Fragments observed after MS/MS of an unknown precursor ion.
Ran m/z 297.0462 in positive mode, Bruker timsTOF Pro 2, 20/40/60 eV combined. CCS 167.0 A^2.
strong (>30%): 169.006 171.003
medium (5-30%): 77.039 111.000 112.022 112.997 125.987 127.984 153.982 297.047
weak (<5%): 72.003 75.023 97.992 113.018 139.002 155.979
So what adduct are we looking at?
[M+H]+
MolecularFormula:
C13H13ClN2O2S
Identify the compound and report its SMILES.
c1(C)csc(CNC(=O)c2cc(Cl)ccc2OC)n1
